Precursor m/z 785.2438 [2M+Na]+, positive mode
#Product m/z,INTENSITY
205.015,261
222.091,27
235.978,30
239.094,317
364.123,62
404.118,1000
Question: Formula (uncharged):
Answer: C18H24ClN3O2S
Question: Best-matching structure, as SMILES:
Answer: CC1CCCC(NC(=O)CS(=O)Cc2cn3cc(Cl)ccc3n2)C1C
Question: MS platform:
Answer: Bruker timsTOF Pro 2
Question: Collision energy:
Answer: 20/40/60 eV combined
Question: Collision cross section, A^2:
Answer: 290.5
